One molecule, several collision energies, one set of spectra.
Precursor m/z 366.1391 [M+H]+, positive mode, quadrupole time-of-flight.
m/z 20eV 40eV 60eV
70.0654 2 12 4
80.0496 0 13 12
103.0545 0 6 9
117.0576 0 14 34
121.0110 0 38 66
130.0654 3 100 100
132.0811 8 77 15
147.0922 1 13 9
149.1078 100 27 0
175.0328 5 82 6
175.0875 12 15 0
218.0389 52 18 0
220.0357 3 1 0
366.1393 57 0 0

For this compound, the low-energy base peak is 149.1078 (C9H13N2+) and the high-energy base peak is 130.0654 (C9H8N+).
Formula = C19H19N5OS
Smiles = O=C(NCc1nnc(-c2ccccc2)s1)N1CCCC1c1ccncc1
